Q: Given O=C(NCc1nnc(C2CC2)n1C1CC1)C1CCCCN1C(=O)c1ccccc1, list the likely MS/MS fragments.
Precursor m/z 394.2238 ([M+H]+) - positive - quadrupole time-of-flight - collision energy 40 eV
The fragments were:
[77.039,4] <C6H5+>; [105.034,100] <C7H5O+>; [162.104,6] <C9H12N3+>; [179.130,3] <C9H15N4+>; [188.108,64] <C12H14NO+>; [216.103,7] <C13H14NO2+>
CCS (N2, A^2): 197.7
